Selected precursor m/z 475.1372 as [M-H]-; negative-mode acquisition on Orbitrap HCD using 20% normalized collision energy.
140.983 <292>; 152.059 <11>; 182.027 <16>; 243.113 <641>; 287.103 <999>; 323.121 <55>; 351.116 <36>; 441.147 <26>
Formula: C23H28N2O5S2
Fragments: 351.116 C20H19N2O2S-; 323.121 C19H19N2OS-; 287.103 C15H15N2O4-; 243.113 C14H15N2O2-; 140.983 C6H5S2-
Smiles: CCOC(=O)C(CCc1ccccc1)NC1CSC(c2cccs2)CN(CC(=O)O)C1=O
Name: Temocapril
